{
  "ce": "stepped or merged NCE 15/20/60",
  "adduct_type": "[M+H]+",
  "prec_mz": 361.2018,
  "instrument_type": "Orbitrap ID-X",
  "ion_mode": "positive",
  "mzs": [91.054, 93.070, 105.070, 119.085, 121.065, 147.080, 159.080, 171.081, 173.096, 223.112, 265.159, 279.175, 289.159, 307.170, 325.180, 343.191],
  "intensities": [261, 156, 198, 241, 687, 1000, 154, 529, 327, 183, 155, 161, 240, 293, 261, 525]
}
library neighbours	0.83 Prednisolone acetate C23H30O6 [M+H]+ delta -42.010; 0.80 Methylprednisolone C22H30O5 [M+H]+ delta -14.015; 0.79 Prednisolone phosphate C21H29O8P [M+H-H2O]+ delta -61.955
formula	C21H28O5
fragments	343.191 C21H27O4+; 325.180 C21H25O3+; 307.170 C21H23O2+; 173.096 C12H13O+; 171.081 C12H11O+; 147.080 C10H11O+; 121.065 C8H9O+; 91.054 C7H7+
rdbe	8
class	Hydroxysteroids
groups	ketone, alcohol, steroid-type tetracycle
smiles	CC12C=CC(=O)C=C1CCC1C2C(O)CC2(C)C1CCC2(O)C(=O)CO
name	prednisolone
